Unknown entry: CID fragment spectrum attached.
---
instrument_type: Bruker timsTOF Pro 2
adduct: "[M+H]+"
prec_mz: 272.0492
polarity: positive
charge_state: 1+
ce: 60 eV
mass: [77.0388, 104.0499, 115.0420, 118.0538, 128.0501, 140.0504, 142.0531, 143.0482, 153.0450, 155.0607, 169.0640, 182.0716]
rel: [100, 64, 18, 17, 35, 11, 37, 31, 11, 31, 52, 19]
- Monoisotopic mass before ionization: 271.0415
- What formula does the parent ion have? C13H10N3O2S+
- Label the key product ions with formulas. 142.0531 C9H6N2+; 128.0501 C9H6N+; 77.0388 C6H5+
- m/z 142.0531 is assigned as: C9H6N2+
- The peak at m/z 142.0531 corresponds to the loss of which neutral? C4H4NO2S
- Any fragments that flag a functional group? 77.0388 = phenyl
- MolecularFormula: C13H9N3O2S
- Determine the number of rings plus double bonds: 11
- Functional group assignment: carboxylic acid, benzene ring, pyrazole, thiazole
- Structure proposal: O=C(O)c1csc(-c2cnn(-c3ccccc3)c2)n1
- What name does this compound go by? 2-(1-phenyl-1H-pyrazol-4-yl)-1,3-thiazole-4-carboxylic acid
